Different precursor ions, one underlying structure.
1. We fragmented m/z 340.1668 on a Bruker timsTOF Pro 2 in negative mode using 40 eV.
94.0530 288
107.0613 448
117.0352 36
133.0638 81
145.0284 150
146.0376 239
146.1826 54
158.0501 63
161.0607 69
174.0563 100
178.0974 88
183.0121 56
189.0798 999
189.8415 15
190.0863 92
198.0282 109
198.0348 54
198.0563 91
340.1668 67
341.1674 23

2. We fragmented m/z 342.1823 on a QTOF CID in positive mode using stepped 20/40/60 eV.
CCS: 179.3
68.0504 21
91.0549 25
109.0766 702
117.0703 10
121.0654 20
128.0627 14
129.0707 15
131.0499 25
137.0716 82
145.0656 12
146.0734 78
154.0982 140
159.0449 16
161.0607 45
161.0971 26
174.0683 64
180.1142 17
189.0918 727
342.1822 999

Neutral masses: 341.1741 from 340.1668 as [M-H]-; 341.1750 from 342.1823 as [M+H]+.
What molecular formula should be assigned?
C19H23N3O3
Annotate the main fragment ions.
from the [M-H]- precursor, 198.0563 C12H8NO2-; 189.0798 C11H11NO2-; 178.0974 C9H12N3O-; 145.0284 C9H5O2-; 107.0613 C6H7N2-
Molecular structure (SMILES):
COc1ccc2oc(C(C)NC(=O)Cc3c(C)n[nH]c3C)c(C)c2c1
